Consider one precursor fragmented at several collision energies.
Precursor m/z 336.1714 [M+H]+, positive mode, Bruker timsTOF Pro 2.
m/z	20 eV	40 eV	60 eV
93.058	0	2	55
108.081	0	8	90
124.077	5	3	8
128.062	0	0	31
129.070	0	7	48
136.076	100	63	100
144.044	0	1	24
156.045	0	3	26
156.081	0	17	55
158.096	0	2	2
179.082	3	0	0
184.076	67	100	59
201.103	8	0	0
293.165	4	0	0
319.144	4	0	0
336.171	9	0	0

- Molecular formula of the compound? C20H21N3O2
- Enter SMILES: C=CCn1cc(C(=O)NCc2c(C)cc(C)[nH]c2=O)c2ccccc21
